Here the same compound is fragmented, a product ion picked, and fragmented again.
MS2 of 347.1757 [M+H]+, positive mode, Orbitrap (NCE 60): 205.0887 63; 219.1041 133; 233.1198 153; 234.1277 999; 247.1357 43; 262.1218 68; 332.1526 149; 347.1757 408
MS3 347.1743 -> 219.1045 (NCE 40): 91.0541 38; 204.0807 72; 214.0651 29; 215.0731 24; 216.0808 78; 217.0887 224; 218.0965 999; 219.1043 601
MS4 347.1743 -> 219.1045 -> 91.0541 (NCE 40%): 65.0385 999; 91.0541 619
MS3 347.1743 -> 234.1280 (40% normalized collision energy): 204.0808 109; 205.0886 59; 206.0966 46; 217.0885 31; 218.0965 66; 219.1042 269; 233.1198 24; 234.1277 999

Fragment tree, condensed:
C22H23N2O2+ -(C6H10NO2)-> C16H13N+ -(C9H6N)-> C7H7+
C22H23N2O2+ -(C5H7NO2)-> C17H16N+
- Give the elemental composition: C22H22N2O2
- What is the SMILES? CCc1ccc(-c2cc(C(=O)N3CCOCC3)c3ccccc3n2)cc1
